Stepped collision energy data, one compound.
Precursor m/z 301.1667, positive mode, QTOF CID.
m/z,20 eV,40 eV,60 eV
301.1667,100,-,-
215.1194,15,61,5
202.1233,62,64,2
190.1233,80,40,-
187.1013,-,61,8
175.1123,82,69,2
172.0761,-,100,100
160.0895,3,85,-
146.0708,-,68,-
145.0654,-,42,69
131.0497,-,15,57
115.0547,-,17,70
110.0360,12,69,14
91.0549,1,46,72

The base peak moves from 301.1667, C16H21N4O2+, at the lowest energy to 172.0761, C11H10NO+, at the highest.
Note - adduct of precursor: [M+H]+
Major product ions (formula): 202.1233 C13H16NO+, 190.1233 C12H16NO+, 175.1123 C12H15O+, 172.0761 C11H10NO+, 145.0654 C10H9O+, 131.0497 C9H7O+, 115.0547 C9H7+, 110.0360 C4H4N3O+
Top-ranked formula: C16H20N4O2
Structure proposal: COc1ccc2c(c1)CC(C)N(C(=O)c1cn(C)nn1)C2C
